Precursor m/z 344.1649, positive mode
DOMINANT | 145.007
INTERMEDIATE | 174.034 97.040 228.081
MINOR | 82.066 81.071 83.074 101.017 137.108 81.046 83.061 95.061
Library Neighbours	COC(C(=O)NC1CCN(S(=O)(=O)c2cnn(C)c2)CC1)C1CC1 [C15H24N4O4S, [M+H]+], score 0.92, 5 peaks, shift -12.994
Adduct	[M+H]+
Neutral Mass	343.1566
Candidate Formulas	C10H20F3N7O3 (-1.0 ppm), C17H27Cl2N3 (-1.7 ppm), C15H25N3O4S (+3.0 ppm), C15H26ClN5S (-6.2 ppm); 50 CHNOPSFCl formulas within 10 ppm
Formula	C15H25N3O4S
Fragments	228.081 C9H14N3O2S+; 145.007 C4H5N2O2S+
Smiles	C1CN(S(=O)(=O)c2ccnn2C)CCC1OCC1CCCCO1
Instrument	Bruker timsTOF Pro 2
Collision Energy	40 eV
Ccs	171.4
